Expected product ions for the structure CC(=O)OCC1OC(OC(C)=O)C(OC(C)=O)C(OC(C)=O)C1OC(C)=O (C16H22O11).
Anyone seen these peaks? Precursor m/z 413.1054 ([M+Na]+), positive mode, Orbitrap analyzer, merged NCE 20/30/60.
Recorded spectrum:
mz,intensity,formula
353.085,100,C14H18NaO9+
109.029,75,C6H5O2+
251.053,54,C10H12NaO6+
293.064,33,C12H14NaO7+
127.039,29,C6H7O3+
81.034,29,C5H5O+
413.105,25,C16H22NaO11+
169.050,25,C8H9O4+
97.029,13,C5H5O2+
191.033,10,
233.043,9,C10H10NaO5+
211.061,9,C10H11O5+
43.018,9,C2H3O+
53.039,5,C4H5+
